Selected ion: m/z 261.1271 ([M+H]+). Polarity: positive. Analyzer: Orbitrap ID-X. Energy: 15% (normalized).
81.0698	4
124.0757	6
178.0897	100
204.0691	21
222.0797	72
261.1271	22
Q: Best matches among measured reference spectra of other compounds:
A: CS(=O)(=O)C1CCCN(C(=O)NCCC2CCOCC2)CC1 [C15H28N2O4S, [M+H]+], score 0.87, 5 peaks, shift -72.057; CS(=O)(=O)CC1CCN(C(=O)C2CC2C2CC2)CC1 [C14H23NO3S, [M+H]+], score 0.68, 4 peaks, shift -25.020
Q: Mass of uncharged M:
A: 260.1195
Q: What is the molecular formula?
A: C11H20N2O3S
Q: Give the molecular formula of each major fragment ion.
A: 204.0691 C8H14NO3S+, 178.0897 C7H16NO2S+, 124.0757 C7H10NO+
Q: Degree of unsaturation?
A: 3
Q: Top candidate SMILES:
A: CS(=O)(=O)CC1CCCN(C(=O)NC2CC2)C1
